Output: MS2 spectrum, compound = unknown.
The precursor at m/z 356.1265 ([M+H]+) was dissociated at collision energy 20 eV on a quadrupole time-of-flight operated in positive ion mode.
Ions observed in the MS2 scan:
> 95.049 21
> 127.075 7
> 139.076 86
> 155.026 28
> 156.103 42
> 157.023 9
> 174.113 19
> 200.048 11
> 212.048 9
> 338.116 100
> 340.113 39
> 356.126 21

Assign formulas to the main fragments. 338.116 C17H21ClNO4+; 156.103 C8H14NO2+; 155.026 C8H8ClO+; 139.076 C8H11O2+; 95.049 C6H7O+
Assign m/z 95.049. C6H7O+
What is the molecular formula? C17H22ClNO5
Name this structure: 3-[2-(5-chloro-2-methoxyphenyl)acetamido]-2-(oxan-4-yl)propanoic acid
Translate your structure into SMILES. O(C)c1ccc(Cl)cc1CC(=O)NCC(C(=O)O)C1CCOCC1
